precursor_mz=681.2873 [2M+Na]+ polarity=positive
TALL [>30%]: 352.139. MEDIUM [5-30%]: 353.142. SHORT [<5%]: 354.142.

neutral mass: 329.1488
formula: C16H19N5O3
fragments: 352.139 C16H19N5NaO3+
smiles: COc1ncccc1C(=O)NC1CCCN(c2ncc[nH]c2=O)C1
instrument: Bruker timsTOF Pro 2
collision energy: 60 eV
ccs: 256.4
